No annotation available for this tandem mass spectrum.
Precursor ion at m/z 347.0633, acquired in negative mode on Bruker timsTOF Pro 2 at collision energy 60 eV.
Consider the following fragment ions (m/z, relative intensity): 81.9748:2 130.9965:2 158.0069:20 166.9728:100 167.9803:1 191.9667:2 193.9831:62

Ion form [M-H]-; neutral M computed as 347.0633 + 1.0073 = 348.0706.
115 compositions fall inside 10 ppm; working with C17H17ClN2O2S (+1.9 ppm; RDBE 10).
The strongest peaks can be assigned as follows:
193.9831 C9H5ClNS-, loss of C8H11NO2
158.0069 C9H4NS-, loss of C8H12ClNO2
Give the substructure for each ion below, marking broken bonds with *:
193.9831 *c1nc(-c2cccc(Cl)c2)cs1
158.0069 *c1cccc(-c2csc(*)n2)c1
Hit: 7-{[4-(3-chlorophenyl)-1,3-thiazol-2-yl]methyl}-7-azabicyclo[2.2.1]heptane-2-carboxylic acid, C17H17ClN2O2S, O=C(O)C1CC2CCC1N2Cc1nc(-c2cccc(Cl)c2)cs1
